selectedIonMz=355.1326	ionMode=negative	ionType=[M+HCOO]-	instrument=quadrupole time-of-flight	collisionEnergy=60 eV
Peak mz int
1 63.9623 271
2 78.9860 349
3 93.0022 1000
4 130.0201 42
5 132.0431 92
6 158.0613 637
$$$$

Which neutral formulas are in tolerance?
C15H22N2O3S (-2.3 ppm), C13H16F2N6O (-3.1 ppm), C11H24ClN4O2P (+6.0 ppm), C12H23FN2O4S (-6.0 ppm), C11H18N8OS (+6.3 ppm); 37 CHNOPSFCl formulas within 10 ppm
Neutral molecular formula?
C15H22N2O3S
Composition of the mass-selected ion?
C16H23N2O5S-
Label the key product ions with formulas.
158.0613 C10H8NO-, 93.0022 C2H5O2S-, 78.9860 CH3O2S-, 63.9623 O2S-
Note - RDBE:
6
Anyone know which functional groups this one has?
sulfone, urea, benzene ring
Enter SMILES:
CS(=O)(=O)CCNC(=O)NC(c1ccccc1)C1CCC1
